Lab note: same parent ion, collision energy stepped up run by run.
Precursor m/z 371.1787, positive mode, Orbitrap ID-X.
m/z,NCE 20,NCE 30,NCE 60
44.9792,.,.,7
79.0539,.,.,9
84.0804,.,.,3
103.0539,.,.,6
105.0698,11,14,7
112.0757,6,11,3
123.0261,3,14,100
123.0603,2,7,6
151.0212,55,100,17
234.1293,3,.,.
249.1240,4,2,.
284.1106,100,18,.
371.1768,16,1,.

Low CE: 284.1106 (C17H18NOS+) most intense. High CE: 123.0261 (C7H7S+) most intense.
Ion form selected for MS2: [M+H]+. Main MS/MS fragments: 284.1106 C17H18NOS+, 151.0212 C8H7OS+, 123.0261 C7H7S+, 112.0757 C6H10NO+, 105.0698 C8H9+. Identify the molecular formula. C21H26N2O2S. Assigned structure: C1CC1c1ccsc1C(=O)NCC(c1cccc(C)c1)N1CCOCC1.
